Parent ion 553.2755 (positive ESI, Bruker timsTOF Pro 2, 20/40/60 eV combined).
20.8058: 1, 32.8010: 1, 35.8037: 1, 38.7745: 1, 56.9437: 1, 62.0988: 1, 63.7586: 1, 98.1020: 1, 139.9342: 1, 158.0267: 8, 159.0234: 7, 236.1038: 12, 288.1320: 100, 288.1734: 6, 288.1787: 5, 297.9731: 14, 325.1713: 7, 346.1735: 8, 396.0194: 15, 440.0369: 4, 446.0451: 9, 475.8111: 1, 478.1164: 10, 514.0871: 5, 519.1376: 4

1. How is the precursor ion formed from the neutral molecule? [2M+Na]+
2. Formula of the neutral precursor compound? C13H19N3O3
3. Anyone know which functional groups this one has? amide, pyridine
4. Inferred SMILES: CCCN(CC(=O)NC)C(=O)c1ccc(C)[nH]c1=O
